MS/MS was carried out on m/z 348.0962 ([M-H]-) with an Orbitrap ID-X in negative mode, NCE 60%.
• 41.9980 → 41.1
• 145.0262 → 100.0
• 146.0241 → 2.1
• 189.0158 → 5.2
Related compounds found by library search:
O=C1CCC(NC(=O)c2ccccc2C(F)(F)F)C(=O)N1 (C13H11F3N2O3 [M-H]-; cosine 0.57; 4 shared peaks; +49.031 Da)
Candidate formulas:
C17H14F3N3O2 (-1.0 ppm), C13H20ClN3O6 (-1.7 ppm), C12H17F2N5O3S (+4.2 ppm), C9H21FN3O8P (-4.4 ppm); 46 CHNOPSFCl formulas within 5 ppm
Deduce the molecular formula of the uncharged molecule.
C17H14F3N3O2
Annotate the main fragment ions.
41.9980 CNO-
Structural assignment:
Cn1nccc1-c1ccc(CNC(=O)c2ccccc2C(F)(F)F)o1
